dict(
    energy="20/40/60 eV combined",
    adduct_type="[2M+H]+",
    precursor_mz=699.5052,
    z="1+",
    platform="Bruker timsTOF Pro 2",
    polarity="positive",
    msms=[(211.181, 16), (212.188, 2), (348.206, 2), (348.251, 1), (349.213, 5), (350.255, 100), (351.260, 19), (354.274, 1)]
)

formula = C18H31N5O2
precursor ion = C36H63N10O4+
smiles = C1C(CNC(=O)C(C)(C)C)CCCN1CC(=O)Nc1c(C)n[nH]c1C
